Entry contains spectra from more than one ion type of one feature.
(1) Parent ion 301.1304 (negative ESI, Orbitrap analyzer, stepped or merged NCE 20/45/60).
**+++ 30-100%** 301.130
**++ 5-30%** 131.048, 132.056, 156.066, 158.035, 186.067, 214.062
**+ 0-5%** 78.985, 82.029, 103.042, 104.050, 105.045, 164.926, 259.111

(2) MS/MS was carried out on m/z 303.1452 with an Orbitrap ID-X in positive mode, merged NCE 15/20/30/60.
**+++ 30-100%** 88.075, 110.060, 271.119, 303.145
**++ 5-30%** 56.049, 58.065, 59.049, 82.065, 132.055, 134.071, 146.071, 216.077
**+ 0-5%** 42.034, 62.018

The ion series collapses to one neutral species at 302.1377 from 301.1304 as [M-H]-; 302.1379 from 303.1452 as [M+H]+.
- Predicted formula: C15H18N4O3
- Label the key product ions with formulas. from the [M-H]- precursor, 214.062 C11H8N3O2-; 186.067 C10H8N3O-; 158.035 C8H4N3O-; 132.056 C7H6N3-; 131.048 C7H5N3-
- Assigned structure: COCCN1CC(C(=O)Nc2ccc3[nH]ncc3c2)CC1=O
